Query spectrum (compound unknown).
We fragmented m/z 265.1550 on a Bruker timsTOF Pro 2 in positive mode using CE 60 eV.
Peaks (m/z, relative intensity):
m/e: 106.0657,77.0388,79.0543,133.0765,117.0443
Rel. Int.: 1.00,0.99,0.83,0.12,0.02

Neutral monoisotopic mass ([M+H]+): 265.1550 - 1.0073 = 264.1477 Da
12 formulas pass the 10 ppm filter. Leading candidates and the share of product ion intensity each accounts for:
C14H20N2O3 +1.3 ppm, 100%
C11H21FN2O4 -3.1 ppm, 34%
C7H17FN8O2 +7.1 ppm, 66%
C12H17FN6 -8.1 ppm, 100%
No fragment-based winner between C14H20N2O3 and C12H17FN6; C14H20N2O3 is assigned (+1.3 ppm, RDBE 6).
Consistent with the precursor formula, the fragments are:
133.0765 C8H9N2+, loss of C6H12O3
106.0657 C7H8N+, loss of C7H13NO3
79.0543 C6H7+, loss of C8H14N2O3
77.0388 C6H5+, loss of C8H16N2O3
Substructures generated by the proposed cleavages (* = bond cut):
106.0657 *c1ccc(C)c(C)n1
The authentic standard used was N-[3-(2-hydroxyethyl)oxolan-3-yl]-5,6-dimethylpyridine-2-carboxamide, C14H20N2O3, SMILES C(=O)(NC1(CCO)CCOC1)c1ccc(C)c(C)n1.
